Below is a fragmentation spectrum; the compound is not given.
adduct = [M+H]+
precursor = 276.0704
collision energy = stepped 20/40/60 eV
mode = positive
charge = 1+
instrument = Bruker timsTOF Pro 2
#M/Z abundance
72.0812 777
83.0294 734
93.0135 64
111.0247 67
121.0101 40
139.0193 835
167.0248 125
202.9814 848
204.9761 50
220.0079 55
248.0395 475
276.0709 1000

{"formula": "C11H14FNO4S", "smiles": "CCN(CC)S(=O)(=O)c1ccc(F)c(C(=O)O)c1"}
